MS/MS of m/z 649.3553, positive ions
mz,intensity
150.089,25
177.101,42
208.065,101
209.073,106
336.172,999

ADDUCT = [2M+Na]+
FORMULA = C15H27N3O2S
GROUPS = amide; methoxy; thioether; imidazole
SMILES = COCCn1c(SC(C)C(=O)NC(C)(C)C)nc(C)c1C
INSTRUMENT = Bruker timsTOF Pro 2
COLLISION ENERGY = 20/40/60 eV combined
CCS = 248.5
